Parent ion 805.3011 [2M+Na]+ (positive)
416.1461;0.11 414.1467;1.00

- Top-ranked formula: C19H25N3O4S
- Instrument: Bruker timsTOF Pro 2
- Energy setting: 60 eV
- CCS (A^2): 277.5
